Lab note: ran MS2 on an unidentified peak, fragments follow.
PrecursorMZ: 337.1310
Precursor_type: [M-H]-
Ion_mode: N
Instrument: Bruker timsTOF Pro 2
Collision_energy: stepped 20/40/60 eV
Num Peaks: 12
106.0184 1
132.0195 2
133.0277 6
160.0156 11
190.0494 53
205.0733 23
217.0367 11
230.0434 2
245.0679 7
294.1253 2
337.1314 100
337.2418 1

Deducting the [M-H]- adduct from the precursor gives 337.1310 + 1.0073 = 338.1383 Da.
10 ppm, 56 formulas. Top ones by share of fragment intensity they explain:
C11H18N10OS -0.9 ppm, 100%
C18H18N4O3 +1.1 ppm, 100%
C15H19FN4O4 -2.2 ppm, 100%
C13H19ClN8O +3.7 ppm, 100%
C12H19N8O2P +4.2 ppm, 100%
Fragment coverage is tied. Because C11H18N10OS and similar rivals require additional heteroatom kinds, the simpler C18H18N4O3 is chosen (+1.1 ppm; RDBE 12).
Interpretation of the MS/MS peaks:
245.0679 C11H9N4O3-, loss of toluene (C7H8)
217.0367 C9H5N4O3-, loss of C9H12
205.0733 C9H9N4O2-, loss of C9H8O
Each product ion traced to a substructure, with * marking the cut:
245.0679 *CC(=O)Nc1cnc2c(c1)c(=O)n(C)c(=O)n2C
205.0733 *Nc1cnc2c(c1)c(=O)n(C)c(=O)n2C
Matched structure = N-{1,3-dimethyl-2,4-dioxo-1H,2H,3H,4H-pyrido[2,3-d]pyrimidin-6-yl}-3-phenylpropanamide, C18H18N4O3, n1cc(NC(=O)CCc2ccccc2)cc2c(=O)n(C)c(=O)n(C)c12
